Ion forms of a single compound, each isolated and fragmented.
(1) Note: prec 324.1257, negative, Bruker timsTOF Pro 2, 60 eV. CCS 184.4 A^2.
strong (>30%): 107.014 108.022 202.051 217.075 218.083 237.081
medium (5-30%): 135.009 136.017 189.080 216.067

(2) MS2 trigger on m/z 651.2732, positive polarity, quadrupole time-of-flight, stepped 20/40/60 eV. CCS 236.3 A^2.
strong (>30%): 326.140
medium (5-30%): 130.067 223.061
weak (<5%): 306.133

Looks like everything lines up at 325.1330 from 324.1257 as [M-H]-, 325.1330 from 651.2732 as [2M+H]+ neutral.
- Write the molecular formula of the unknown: C16H20FNO5
- What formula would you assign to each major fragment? from the [M-H]- precursor, 237.081 C12H12FNO3-, 217.075 C12H11NO3-, 202.051 C11H8NO3-, 189.080 C11H11NO2-, 135.009 C7H3O3-
- What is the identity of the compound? rac-2-{2-ethoxy-4-[(3R,4R)-3-fluoro-4-methylpyrrolidine-1-carbonyl]phenoxy}acetic acid
- Deduced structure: CCOc1cc(C(=O)N2CC(C)C(F)C2)ccc1OCC(=O)O
